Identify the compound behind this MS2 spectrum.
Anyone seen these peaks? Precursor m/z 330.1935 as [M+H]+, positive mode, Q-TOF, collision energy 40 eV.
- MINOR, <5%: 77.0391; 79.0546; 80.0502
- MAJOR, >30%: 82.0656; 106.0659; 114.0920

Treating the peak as [M+H]+ leaves a neutral of 330.1935 - 1.0073 = 329.1862 Da.
Of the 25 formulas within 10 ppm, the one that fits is C17H23N5O2 (+3.2 ppm, RDBE 9).
Going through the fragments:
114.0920 C6H12NO+, loss of C11H12N4O
106.0659 C7H8N+, loss of C10H16N4O2
82.0656 C5H8N+, loss of C12H16N4O2
Formula C17H23N5O2 - structure COC1CC(C(=O)Nc2ccn(CCc3ccncc3)n2)N(C)C1.
